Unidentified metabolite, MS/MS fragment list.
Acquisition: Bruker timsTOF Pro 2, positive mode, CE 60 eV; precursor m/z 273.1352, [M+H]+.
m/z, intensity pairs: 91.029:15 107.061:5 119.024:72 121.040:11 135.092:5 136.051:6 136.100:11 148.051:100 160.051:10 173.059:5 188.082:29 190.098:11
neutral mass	272.1273
formula	C14H16N4O2
name	5-methyl-N-[6-(pyrrolidin-1-yl)pyridin-3-yl]-1,2-oxazole-3-carboxamide
smiles	n1cc(NC(=O)c2cc(C)on2)ccc1N1CCCC1
